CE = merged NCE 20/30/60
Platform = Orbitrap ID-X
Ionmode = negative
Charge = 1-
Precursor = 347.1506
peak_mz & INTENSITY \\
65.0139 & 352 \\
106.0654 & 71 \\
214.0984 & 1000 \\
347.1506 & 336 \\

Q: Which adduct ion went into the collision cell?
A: [M-H]-
Q: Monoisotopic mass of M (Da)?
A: 348.1586
Q: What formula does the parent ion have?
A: C20H19N4O2-
Q: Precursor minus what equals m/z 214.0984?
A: C8H7NO
Q: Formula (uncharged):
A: C20H20N4O2
Q: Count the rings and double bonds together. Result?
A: 13
Q: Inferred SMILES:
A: O=C(Nc1ccc(C)cc1)c1cc(C(=O)Nc2ccc(C)cc2)n(C)n1
Q: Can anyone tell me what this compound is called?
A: 1-methyl-N~3~,N~5~-bis(4-methylphenyl)-1H-pyrazole-3,5-dicarboxamide
